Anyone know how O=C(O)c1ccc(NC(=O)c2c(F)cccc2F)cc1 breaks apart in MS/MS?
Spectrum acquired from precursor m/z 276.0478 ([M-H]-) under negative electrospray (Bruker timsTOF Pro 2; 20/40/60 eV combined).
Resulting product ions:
msms = [(73.009,16,"C6H-"),(93.015,90,"C6H2F-"),(113.021,79,"C6H3F2-"),(118.030,65,"C7H4NO-"),(162.020,100,"C8H4NO3-"),(276.047,4,"C14H8F2NO3-")]
